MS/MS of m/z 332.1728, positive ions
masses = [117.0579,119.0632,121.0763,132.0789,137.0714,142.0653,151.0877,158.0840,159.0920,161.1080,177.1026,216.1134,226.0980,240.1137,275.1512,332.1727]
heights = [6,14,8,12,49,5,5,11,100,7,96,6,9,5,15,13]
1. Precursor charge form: [M+H]+
2. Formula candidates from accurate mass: C16H21N5O3 (+3.3 ppm), C16H21F4N3 (-4.9 ppm), C13H25ClF3N3O (+5.1 ppm); 35 CHNOPSFCl formulas within 10 ppm
3. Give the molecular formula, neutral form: C16H21N5O3
4. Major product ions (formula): 177.1026 C10H13N2O+, 159.0920 C10H11N2+, 137.0714 C7H9N2O+
5. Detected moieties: alcohol; pyridine; pyrrolidine; pyrimidine
6. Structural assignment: Cn1c(N2CCC(Nc3ccnc(CO)c3)C2)cc(=O)n(C)c1=O
7. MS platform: Bruker timsTOF Pro 2
8. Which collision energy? 40 eV
9. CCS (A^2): 181.6
